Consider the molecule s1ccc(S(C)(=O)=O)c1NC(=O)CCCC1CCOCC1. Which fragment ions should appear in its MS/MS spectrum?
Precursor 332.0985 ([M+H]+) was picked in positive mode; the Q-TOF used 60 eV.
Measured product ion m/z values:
91.055 = 1.00 "C7H7+"
77.039 = 0.52 "C6H5+"
99.014 = 0.50 "C4H5NS+"
79.055 = 0.49 "C6H7+"
81.071 = 0.31 "C6H9+"
93.071 = 0.24 "C7H9+"
67.055 = 0.18 "C5H7+"
95.086 = 0.12 "C7H11+"
111.081 = 0.11 "C7H11O+"
109.065 = 0.09 "C7H9O+"
119.086 = 0.08 "C9H11+"
107.086 = 0.07 "C8H11+"
117.071 = 0.06
83.050 = 0.04 "C5H7O+"
105.070 = 0.04 "C8H9+"
104.062 = 0.04 "C8H8+"
